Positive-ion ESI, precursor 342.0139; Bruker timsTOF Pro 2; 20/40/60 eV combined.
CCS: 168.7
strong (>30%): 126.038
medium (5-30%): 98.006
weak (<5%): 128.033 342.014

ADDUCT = [M+H]+
CANDIDATE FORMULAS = C15H7ClF3NO3 (-0.1 ppm), C13H4ClN7O3 (+0.6 ppm), C13H12ClN3O2S2 (+2.0 ppm), C7H12Cl2F3N5OS (-7.5 ppm); 111 CHNOPSFCl formulas within 10 ppm
FORMULA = C13H12ClN3O2S2
SMILES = CCC(NS(=O)(=O)c1cc(Cl)ccc1C#N)c1nccs1
